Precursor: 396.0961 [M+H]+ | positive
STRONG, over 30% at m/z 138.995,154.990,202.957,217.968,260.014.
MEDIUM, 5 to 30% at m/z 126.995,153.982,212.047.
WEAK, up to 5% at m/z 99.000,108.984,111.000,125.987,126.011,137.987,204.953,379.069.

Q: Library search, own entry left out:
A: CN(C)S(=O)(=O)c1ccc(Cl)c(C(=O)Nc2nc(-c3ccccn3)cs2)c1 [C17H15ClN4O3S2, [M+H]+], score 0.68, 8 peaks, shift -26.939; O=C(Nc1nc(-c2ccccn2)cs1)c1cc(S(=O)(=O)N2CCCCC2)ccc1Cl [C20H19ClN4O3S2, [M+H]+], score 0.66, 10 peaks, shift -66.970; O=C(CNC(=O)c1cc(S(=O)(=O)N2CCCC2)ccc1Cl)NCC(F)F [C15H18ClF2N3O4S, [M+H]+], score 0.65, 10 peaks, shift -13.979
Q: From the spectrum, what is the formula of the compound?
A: C15H20ClF2N3O3S
Q: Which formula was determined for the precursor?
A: C15H21ClF2N3O3S+
Q: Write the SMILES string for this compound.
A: C1NCCN(C(=O)c2cc(S(=O)(=O)NC(C)C)ccc2Cl)C1C(F)F
Q: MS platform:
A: Bruker timsTOF Pro 2
Q: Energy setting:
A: 40 eV
Q: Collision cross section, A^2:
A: 197.9
